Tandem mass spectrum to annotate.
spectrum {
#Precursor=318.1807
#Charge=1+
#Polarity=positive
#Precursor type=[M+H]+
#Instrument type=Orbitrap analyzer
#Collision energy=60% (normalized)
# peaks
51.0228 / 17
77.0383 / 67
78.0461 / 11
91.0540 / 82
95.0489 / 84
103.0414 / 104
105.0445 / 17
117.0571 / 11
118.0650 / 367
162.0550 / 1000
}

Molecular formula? C17H23N3O3. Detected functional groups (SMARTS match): amide; secondary amine; benzene ring. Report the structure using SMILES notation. CC(=O)NC1CCC(NCc2ccc3c(c2)oc(=O)n3C)CC1.
